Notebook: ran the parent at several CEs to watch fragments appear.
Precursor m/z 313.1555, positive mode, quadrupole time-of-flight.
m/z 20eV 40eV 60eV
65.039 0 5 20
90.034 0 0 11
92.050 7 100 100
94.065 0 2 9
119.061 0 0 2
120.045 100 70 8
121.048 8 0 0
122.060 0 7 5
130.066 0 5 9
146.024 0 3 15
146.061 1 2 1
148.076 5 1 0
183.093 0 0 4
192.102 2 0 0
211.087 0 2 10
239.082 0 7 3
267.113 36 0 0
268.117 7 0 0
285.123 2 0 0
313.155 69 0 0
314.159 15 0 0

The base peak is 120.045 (C7H6NO+) when the collision energy is low and 92.050 (C6H6N+) when it is high.
Adduct	[M+H]+
Fragments	267.113 C16H15N2O2+; 120.045 C7H6NO+; 92.050 C6H6N+; 90.034 C6H4N+
Formula	C18H20N2O3
Smiles	CCOC(=O)c1ccccc1N(CC)C(=O)c1cncc(C)c1
